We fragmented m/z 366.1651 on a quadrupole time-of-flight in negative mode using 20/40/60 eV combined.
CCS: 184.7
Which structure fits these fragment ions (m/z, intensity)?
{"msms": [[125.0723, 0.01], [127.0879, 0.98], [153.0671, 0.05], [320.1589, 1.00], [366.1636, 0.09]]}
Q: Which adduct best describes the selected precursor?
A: [M+HCOO]-
Q: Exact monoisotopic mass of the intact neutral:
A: 321.1664
Q: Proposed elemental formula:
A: C14H22F3N3O2
Q: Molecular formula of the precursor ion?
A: C15H23F3N3O4-
Q: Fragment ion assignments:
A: 320.1589 C14H21F3N3O2-; 153.0671 C7H9N2O2-; 127.0879 C6H11N2O-
Q: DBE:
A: 4
Q: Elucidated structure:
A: O=C(CNC(=O)NC1CCC(C(F)(F)F)CC1)NCC1CC1
